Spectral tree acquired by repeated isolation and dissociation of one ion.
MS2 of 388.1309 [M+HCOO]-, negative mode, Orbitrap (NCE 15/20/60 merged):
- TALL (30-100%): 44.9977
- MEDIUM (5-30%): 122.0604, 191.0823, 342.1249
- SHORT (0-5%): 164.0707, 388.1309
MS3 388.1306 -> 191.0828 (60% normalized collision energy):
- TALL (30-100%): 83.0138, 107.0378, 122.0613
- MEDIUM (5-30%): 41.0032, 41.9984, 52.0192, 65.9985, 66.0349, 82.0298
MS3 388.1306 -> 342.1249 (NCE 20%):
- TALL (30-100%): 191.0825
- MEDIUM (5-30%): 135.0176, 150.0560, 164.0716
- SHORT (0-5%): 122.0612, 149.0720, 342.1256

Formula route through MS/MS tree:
C19H19FN3O5- -(C9H8FNO3)-> C10H11N2O2-
C19H19FN3O5- -(CH2O2)-> C18H17FN3O3-
Question: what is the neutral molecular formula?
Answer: C18H18FN3O3
Question: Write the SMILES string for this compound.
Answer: o1c(CNC(=O)NCc2ccc(F)cc2)ccc1-c1c(C)noc1C
